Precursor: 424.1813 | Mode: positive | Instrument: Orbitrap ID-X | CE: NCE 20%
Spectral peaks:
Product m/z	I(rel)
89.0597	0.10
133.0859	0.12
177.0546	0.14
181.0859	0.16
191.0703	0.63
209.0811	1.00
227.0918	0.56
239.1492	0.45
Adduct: [M+NH4]+
Precursor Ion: C17H30NO11+
Fragments: 227.0918 C11H15O5+, 209.0811 C11H13O4+, 191.0703 C11H11O3+, 181.0859 C10H13O3+, 177.0546 C10H9O3+
Formula: C17H26O11
Class: Terpene glycosides
Np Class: Terpenoids > Monoterpenoids
Groups: ester, alcohol, methoxy, glycoside
Smiles: COC(=O)C1=COC(OC2OC(CO)C(O)C(O)C2O)C2C1C(O)CC2(C)O
Name: Shanzhiside methyl ester
Reported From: Barleria lupulina, Lamium amplexicaule and 36 more
